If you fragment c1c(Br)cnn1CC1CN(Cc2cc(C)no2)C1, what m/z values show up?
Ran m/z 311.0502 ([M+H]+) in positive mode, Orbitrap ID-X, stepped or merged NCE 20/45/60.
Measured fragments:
minor (<5%): 95.0363	232.9562
intermediate (5-30%): 68.0491 [C4H6N+]	125.0706 [C6H9N2O+]	42.0337 [C2H4N+]
dominant (>30%): 311.0501 [C12H16BrN4O+]	96.0439 [C5H6NO+]
